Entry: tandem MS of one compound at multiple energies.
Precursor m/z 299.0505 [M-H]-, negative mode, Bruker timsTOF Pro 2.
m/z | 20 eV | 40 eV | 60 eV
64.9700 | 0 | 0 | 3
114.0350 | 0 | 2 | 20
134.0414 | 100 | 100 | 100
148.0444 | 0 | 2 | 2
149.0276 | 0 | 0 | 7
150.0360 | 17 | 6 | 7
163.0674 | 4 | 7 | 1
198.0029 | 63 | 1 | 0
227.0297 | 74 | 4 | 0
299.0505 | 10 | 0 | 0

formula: C12H13FN2O4S
smiles: c1c(F)cc(C)c(S(=O)(=O)N(C)C(C)C(=O)O)c1C#N
